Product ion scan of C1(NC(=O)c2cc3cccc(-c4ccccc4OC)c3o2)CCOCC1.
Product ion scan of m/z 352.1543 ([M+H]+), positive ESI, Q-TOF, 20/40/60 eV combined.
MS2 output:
>30%:
195.081 [C14H11O+]	251.071 [C16H11O3+]	268.097 [C16H14NO3+]	352.154 [C21H22NO4+]
5-30%:
152.062	165.071 [C13H9+]	167.086 [C13H11+]	177.070 [C14H9+]	180.058 [C13H8O+]	221.060 [C15H9O2+]	222.067 [C15H10O2+]	223.075 [C15H11O2+]
CCS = 186.4
